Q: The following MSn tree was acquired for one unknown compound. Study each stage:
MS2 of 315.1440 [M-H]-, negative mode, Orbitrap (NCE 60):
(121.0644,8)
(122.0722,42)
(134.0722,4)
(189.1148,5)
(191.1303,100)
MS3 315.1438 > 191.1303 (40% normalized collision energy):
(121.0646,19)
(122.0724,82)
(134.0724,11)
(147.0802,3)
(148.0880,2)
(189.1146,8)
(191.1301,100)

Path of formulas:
C14H18F3N4O- -(C4H3F3O)-> C10H15N4-
Which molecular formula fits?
C14H19F3N4O
2D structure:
C(CC(F)(F)F)C(=O)N1CCCC(c2n[nH]c(C3CC3)n2)C1
